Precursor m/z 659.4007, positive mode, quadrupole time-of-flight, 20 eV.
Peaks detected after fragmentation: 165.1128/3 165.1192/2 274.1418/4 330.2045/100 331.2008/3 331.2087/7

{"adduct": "[2M+H]+", "formula": "C16H23N7O", "fragments": "330.2045 C16H24N7O+; 274.1418 C12H16N7O+; 165.1128 C8H13N4+", "smiles": "CC(C)(C)n1cc(NC(=O)N2CCN(c3ncccn3)CC2)cn1"}
